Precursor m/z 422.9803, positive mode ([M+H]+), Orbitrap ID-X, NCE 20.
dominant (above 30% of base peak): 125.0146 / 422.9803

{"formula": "C16H11ClN4O2S3", "groups": "sulfonamide; thioether; benzene ring; aryl chloride", "smiles": "O=S1(=O)N=C(Nc2nnc(SCc3ccccc3Cl)s2)c2ccccc21"}
